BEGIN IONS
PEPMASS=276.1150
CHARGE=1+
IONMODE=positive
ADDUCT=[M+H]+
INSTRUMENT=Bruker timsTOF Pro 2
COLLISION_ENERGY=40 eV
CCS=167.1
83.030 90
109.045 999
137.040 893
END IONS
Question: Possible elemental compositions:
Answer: C14H14FN3O2 (+2.6 ppm), C8H16F3N3O4 (-5.7 ppm), C11H18FN3O2S (-9.6 ppm); 23 CHNOPSFCl formulas within 10 ppm
Question: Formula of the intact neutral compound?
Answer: C14H14FN3O2
Question: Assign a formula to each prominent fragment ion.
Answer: 137.040 C8H6FO+; 109.045 C7H6F+
Question: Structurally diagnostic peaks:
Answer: 109.045 = fluorobenzyl
Question: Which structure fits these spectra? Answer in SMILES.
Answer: Cc1cc(F)cc(C(=O)NCc2nnc(C3CC3)o2)c1
